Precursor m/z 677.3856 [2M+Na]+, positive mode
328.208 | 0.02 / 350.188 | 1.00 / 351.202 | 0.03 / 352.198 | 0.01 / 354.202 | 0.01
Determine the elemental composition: C16H29N3O2S. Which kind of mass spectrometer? Bruker timsTOF Pro 2. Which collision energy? 40 eV. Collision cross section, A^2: 258.1.
